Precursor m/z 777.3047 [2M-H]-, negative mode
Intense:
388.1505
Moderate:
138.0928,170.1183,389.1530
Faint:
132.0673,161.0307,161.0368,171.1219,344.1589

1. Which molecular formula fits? C17H22F3N3O4
2. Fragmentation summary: 344.1589 C16H21F3N3O2-, 170.1183 C9H16NO2-, 138.0928 C8H12NO-, 132.0673 C5H10NO3-
3. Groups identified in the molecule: carboxylic acid; amide; methoxy; pyridine; piperidine; trifluoromethyl
4. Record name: 2-[N-(2-methoxyethyl)-1-{1-[3-(trifluoromethyl)pyridin-2-yl]piperidin-3-yl}formamido]acetic acid
5. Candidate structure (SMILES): OC(=O)CN(CCOC)C(=O)C1CCCN(c2ncccc2C(F)(F)F)C1
6. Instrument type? Bruker timsTOF Pro 2
7. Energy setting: 20/40/60 eV combined
8. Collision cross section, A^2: 258.3
